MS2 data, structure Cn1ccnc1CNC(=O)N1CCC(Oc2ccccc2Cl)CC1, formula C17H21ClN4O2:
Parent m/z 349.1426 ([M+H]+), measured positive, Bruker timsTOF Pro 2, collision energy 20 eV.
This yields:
S, over 30%	138.0670 212.0846
M, 5 to 30%	95.0607
W, up to 5%	349.1431
CCS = 180.4
